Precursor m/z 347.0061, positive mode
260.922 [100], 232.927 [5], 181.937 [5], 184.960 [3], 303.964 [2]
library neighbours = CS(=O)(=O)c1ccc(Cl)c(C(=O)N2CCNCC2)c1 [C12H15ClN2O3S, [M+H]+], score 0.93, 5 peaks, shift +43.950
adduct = [M+H]+
formula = C12H15BrN2O3S
fragments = 260.922 C8H6BrO3S+, 232.927 C7H6BrO2S+, 181.937 C7H3BrO+
smiles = CS(=O)(=O)c1ccc(Br)c(C(=O)N2CCNCC2)c1
name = 1-(2-bromo-5-methanesulfonylbenzoyl)piperazine
instrument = Bruker timsTOF Pro 2
collision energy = 40 eV
ccs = 195.4
